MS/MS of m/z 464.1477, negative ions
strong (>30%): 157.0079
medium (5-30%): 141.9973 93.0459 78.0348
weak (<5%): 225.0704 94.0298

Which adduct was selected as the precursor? [M+HCOO]-
Suggest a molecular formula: C18H24F3N3O3S
Major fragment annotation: 157.0079 C5H5N2O2S-; 141.9973 C5H4NO2S-; 78.0348 C5H4N-
Connectivity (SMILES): O=C(NC1CCC(C(F)(F)F)CC1)C1CCN(S(=O)(=O)c2cccnc2)CC1
Instrument: Bruker timsTOF Pro 2
Collision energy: 60 eV
CCS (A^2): 202.2
